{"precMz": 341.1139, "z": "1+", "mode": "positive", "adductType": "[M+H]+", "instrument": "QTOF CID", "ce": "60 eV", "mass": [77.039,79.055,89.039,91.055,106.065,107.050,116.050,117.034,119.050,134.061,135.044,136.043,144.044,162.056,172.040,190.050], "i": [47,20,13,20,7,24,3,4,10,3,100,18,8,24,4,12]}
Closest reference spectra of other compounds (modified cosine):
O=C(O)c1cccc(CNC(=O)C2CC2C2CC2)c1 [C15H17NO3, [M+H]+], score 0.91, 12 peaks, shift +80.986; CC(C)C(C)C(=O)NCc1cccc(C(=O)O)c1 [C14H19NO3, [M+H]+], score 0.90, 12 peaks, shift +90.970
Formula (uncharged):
C18H16N2O5
Precursor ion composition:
C18H17N2O5+
In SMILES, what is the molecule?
CC1Oc2c(cccc2C(=O)NCc2cccc(C(=O)O)c2)NC1=O
